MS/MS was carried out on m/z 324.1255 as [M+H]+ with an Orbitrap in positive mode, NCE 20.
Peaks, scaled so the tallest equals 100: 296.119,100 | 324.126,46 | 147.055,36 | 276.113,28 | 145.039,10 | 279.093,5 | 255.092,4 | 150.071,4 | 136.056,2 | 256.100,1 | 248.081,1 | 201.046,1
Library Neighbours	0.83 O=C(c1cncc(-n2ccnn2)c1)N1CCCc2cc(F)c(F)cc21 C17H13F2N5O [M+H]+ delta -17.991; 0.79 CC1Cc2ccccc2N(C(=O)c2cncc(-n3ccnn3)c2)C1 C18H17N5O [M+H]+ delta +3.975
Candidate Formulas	C17H14FN5O (0.0 ppm), C9H16ClF2N9 (-0.9 ppm), C7H20F3N7S2 (+2.6 ppm), C16H21NO4S (-2.8 ppm); 23 CHNOPSFCl formulas within 5 ppm
Formula	C17H14FN5O
Smiles	O=C(c1cncc(-n2ccnn2)c1)N1CCCc2ccc(F)cc21
